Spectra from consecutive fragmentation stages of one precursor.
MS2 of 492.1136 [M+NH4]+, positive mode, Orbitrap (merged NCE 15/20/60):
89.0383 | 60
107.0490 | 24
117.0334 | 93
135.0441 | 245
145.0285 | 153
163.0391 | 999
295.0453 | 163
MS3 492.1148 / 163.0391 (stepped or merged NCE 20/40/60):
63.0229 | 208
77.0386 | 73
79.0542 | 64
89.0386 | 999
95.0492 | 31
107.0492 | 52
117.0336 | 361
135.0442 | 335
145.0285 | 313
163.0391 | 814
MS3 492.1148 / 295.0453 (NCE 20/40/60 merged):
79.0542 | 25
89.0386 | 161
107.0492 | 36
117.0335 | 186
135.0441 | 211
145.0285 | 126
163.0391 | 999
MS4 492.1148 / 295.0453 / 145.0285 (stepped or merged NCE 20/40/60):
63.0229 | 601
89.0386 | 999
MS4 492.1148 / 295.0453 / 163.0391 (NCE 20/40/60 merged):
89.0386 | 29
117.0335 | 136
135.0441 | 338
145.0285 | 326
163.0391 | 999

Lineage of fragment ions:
C22H22NO12+, minus C13H15NO9 gives C9H7O3+
C22H22NO12+, minus C9H11NO4 gives C13H11O8+, minus C4H6O6 gives C9H5O2+
C22H22NO12+, minus C9H11NO4 gives C13H11O8+, minus C4H4O5 gives C9H7O3+
FORMULA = C22H18O12
CLASS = Organic acids and derivatives > Carboxylic acids and derivatives > Tetracarboxylic acids and derivatives
NP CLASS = Shikimates and Phenylpropanoids > Phenylpropanoids (C6-C3)
SMILES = O=C(C=Cc1ccc(O)c(O)c1)OC(C(=O)O)C(OC(=O)C=Cc1ccc(O)c(O)c1)C(=O)O
NAME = Chicoric acid
MAIN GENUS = Echinacea
